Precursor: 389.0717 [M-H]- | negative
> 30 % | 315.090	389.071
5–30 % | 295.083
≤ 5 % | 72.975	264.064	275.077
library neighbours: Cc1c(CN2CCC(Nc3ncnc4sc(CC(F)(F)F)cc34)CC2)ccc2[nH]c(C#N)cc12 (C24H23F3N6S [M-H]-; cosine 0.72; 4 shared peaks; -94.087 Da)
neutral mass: 390.0796
formula: C15H17F3N4OS2
smiles: s1c2c(c3c(N)nc(SCC(=O)NCC(F)(F)F)nc13)CCC(C)C2
instrument: Bruker timsTOF Pro 2
collision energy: 20 eV
ccs: 186.1
